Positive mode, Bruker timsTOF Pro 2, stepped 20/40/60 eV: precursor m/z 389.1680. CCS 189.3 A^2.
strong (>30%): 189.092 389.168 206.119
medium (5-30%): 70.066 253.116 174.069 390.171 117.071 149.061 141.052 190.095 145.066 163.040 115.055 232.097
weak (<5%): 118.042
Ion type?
[M+H]+
Formula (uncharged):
C21H22F2N2O3
Best-matching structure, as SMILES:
O=C(NCc1ccc(C(F)F)cc1)N1CCCC1c1cccc2c1OCCO2
Which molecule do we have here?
N-{[4-(difluoromethyl)phenyl]methyl}-2-(2,3-dihydro-1,4-benzodioxin-5-yl)pyrrolidine-1-carboxamide
